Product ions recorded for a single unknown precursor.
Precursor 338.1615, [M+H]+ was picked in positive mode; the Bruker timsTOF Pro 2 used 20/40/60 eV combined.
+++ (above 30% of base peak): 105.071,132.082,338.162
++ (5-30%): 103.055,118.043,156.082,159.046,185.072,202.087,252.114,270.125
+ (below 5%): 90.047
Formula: C18H19N5O2
Smiles: O=C(NC1CC(O)C1n1cccn1)c1ccc(Cn2ccnc2)cc1
